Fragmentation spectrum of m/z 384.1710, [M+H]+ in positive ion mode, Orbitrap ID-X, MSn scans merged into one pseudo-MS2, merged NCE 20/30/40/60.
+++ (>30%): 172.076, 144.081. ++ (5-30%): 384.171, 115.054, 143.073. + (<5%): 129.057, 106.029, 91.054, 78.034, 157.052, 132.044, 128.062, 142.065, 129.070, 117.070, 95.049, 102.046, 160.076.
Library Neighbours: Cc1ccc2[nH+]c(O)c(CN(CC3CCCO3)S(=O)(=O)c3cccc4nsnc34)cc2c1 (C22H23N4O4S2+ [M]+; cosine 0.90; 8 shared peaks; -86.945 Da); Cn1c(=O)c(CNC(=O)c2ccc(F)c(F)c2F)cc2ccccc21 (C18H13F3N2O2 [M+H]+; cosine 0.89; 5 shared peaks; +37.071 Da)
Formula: C24H21N3O2
Smiles: Cc1ccccc1N(Cc1cc2cccc(C)c2[nH]c1=O)C(=O)c1cccnc1
Name: N-[(2-hydroxy-8-methyl-3-quinolinyl)methyl]-N-(2-methylphenyl)nicotinamide
